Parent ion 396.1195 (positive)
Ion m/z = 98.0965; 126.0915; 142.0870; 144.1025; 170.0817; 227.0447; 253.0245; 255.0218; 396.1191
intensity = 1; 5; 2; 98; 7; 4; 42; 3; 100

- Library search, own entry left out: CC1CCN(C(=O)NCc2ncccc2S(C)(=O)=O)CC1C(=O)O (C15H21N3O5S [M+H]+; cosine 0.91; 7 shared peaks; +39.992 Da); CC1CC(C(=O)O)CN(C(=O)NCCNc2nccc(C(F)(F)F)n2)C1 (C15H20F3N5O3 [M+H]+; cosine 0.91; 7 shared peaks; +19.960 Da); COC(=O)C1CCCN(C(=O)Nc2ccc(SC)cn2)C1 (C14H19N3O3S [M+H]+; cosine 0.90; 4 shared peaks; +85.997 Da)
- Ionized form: [M+H]+
- Which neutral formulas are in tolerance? C18H19F2N3O3S (+1.8 ppm), C16H16F3N7S (-4.5 ppm), C16H23ClFNO7 (-6.3 ppm); 157 CHNOPSFCl formulas within 10 ppm
- So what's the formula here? C18H19F2N3O3S
- Inferred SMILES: CC1CN(C(=O)Nc2ncc(Cc3ccc(F)c(F)c3)s2)CCC1C(=O)O
- Which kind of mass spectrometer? Bruker timsTOF Pro 2
- Energy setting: 20 eV
- CCS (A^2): 197.8
